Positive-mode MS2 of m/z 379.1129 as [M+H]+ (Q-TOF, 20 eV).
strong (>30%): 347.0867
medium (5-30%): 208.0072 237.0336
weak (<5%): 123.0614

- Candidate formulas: C16H13F3N6O2 (+1.1 ppm), C18H19FN2O4S (+1.8 ppm), C16H21F2O6P (+3.3 ppm), C8H21Cl2FN10S (+6.3 ppm), C10H18ClF3N6O4 (+6.9 ppm); 153 CHNOPSFCl formulas within 10 ppm
- So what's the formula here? C18H19FN2O4S
- Neutral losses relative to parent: CH4O (methanol) to 347.0867
- Deduced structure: COCc1cc(CNS(=O)(=O)c2ccc3c(c2)C(=O)NCC3)ccc1F
- Can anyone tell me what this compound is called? N-{[4-fluoro-3-(methoxymethyl)phenyl]methyl}-1-oxo-1,2,3,4-tetrahydroisoquinoline-7-sulfonamide
